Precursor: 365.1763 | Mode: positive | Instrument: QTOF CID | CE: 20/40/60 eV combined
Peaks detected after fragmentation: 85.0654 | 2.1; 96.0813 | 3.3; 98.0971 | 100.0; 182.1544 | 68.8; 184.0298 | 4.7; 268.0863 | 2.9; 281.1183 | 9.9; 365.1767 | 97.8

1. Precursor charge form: [M+H]+
2. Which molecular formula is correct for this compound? C16H24N6O2S
3. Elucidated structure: n1nc2nc(O)c(C)nn2c1SCC1CCN(C(=O)C(C)(C)C)CC1
